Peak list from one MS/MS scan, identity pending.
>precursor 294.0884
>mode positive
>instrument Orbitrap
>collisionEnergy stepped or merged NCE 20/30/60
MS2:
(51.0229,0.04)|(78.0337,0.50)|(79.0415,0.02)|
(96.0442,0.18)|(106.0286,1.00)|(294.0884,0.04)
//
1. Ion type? [M+H]+
2. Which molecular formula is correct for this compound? C16H11N3O3
3. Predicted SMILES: O=C(NN=Cc1coc2ccccc2c1=O)c1cccnc1
4. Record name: STAT5 Inhibitor
